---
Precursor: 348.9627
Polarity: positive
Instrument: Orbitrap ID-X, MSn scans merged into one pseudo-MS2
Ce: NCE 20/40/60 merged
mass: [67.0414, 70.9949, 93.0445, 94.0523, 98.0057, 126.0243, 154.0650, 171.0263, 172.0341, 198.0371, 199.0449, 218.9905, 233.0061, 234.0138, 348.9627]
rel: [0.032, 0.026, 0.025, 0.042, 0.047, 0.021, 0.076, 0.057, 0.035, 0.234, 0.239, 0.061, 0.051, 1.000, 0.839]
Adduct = [M+H]+
Formula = C12H10Cl2N2O2S2
Fragments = 234.0138 C12H9ClNS+; 199.0449 C12H9NS+; 198.0371 C12H8NS+
Smiles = Cc1cc(Cl)c(Sc2ccncc2S(N)(=O)=O)c(Cl)c1
